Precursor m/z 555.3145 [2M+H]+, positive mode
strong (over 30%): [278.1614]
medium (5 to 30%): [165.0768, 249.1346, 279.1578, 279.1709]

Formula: C13H19N5O2
Groups: amide, lactam
Smiles: Cc1nnc(NC(=O)C2(C)CCC(=O)NC2)n1C1CC1
Name: N-(4-cyclopropyl-5-methyl-4H-1,2,4-triazol-3-yl)-3-methyl-6-oxopiperidine-3-carboxamide
Instrument: Bruker timsTOF Pro 2
Collision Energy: stepped 20/40/60 eV
Ccs: 222.3
